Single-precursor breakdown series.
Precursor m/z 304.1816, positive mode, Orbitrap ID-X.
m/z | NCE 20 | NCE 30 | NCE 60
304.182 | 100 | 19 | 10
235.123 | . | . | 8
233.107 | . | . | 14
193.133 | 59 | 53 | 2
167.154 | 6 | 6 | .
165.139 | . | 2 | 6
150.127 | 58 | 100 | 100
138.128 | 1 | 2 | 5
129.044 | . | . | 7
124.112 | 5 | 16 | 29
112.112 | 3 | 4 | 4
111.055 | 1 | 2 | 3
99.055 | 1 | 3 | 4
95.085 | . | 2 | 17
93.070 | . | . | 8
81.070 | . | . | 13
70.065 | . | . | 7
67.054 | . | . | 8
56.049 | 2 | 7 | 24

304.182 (C17H23FN3O+) dominates at low energy and 150.127 (C10H16N+) at high energy.
{"adduct": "[M+H]+", "fragments": "193.133 C11H17N2O+; 150.127 C10H16N+; 124.112 C8H14N+; 95.085 C7H11+; 81.070 C6H9+; 56.049 C3H6N+", "formula": "C17H22FN3O", "smiles": "O=C(Nc1ccccc1F)N1CC(N2CC3CCCC3C2)C1"}
